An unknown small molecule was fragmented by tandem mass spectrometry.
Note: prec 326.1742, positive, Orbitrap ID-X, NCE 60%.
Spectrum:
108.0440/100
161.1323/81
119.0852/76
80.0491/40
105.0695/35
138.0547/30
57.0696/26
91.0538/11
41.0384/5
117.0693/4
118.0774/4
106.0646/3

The [M+H]+ assignment implies a neutral mass of 326.1742 - 1.0073 = 325.1669 Da.
Note: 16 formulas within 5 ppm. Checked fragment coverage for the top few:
C15H24ClN5O 0.0 ppm, 100%
C14H24N5O2P +0.5 ppm, 100%
C20H23NO3 -2.7 ppm, 100%
Tie-break: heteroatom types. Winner C20H23NO3 (-2.7 ppm, RDBE 10); runner-up C15H24ClN5O needs more element kinds.
Going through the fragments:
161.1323 C12H17+, loss of C8H7NO3
119.0852 C9H11+, loss of C11H13NO3
108.0440 C6H6NO+, loss of C14H18O2
105.0695 C8H9+, loss of C12H15NO3
80.0491 C5H6N+, loss of C15H18O3
For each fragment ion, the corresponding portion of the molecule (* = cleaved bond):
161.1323 *C(C)c1ccc(CC(C)C)cc1
105.0695 *c1ccc(C(*)C)cc1
Answer: C20H23NO3, c12cc(NC(=O)C(C)c3ccc(CC(C)C)cc3)ccc1OCO2
